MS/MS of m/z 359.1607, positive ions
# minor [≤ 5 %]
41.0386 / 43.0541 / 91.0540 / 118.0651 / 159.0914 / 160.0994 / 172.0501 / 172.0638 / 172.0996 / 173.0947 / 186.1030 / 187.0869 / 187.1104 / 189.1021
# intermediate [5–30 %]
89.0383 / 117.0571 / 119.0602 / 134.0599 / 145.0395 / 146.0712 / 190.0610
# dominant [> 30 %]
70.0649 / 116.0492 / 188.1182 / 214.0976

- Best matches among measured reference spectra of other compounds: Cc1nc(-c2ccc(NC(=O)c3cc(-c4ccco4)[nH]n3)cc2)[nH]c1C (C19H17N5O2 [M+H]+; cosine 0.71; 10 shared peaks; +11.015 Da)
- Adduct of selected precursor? [M+H]+
- Neutral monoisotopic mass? 358.1542
- Formulas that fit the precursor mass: C18H28FO2PS (+0.7 ppm), C11H24ClFN6O4 (+0.7 ppm), C20H18N6O (-2.2 ppm), C22H21F3O (-2.9 ppm); 35 CHNOPSFCl formulas within 5 ppm
- Neutral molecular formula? C20H18N6O
- Annotated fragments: 214.0976 C12H12N3O+; 188.1182 C11H14N3+; 146.0712 C8H8N3+
- How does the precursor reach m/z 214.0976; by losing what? C8H7N3
- Candidate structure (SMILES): Cc1ncn(-c2ccc(NC(=O)c3cc(-c4ccccn4)n[nH]3)cc2)c1C
- Instrument: Orbitrap ID-X
- Collision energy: NCE 60%
